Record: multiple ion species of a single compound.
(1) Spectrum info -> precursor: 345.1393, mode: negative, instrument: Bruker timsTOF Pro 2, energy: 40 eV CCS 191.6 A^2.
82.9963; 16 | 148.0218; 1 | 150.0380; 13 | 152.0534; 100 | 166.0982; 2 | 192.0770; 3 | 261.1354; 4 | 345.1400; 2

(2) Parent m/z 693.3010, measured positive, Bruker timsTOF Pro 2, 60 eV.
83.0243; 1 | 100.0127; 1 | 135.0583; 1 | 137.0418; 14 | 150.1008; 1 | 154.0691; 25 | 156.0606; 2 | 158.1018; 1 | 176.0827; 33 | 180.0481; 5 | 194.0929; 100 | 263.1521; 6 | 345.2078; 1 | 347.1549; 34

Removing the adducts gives 346.1466 from 345.1393 as [M-H]-; 346.1469 from 693.3010 as [2M+H]+.
FORMULA: C17H22N4O2S
FRAGMENTS: from the [M-H]- precursor, 261.1354 C13H17N4O2-; 152.0534 C8H10NS-; 150.0380 C8H8NS-; 82.9963 C4H3S-
SMILES: Cn1nc(C2CCCO2)cc1NC(=O)N1CCCC1c1cccs1
NAME: N-[1-methyl-3-(oxolan-2-yl)-1H-pyrazol-5-yl]-2-(thiophen-2-yl)pyrrolidine-1-carboxamide
